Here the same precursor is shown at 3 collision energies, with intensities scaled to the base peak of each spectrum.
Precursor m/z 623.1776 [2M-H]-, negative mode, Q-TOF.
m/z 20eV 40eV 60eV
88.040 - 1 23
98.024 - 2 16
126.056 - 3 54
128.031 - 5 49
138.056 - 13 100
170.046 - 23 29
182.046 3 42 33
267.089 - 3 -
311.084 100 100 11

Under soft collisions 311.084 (C14H13F2N2O4-) leads; under hard collisions 138.056 (C7H8NO2-) leads.
Question: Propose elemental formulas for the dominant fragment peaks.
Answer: 311.084 C14H13F2N2O4-; 182.046 C8H8NO4-; 170.046 C7H8NO4-; 138.056 C7H8NO2-; 126.056 C6H8NO2-; 98.024 C4H4NO2-; 88.040 C3H6NO2-
Question: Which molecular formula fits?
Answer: C14H14F2N2O4
Question: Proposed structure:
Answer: CC(NC(=O)C1CC(=O)N(c2ccc(F)cc2F)C1)C(=O)O
Question: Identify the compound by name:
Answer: (2R)-2-{[1-(2,4-difluorophenyl)-5-oxopyrrolidin-3-yl]formamido}propanoic acid
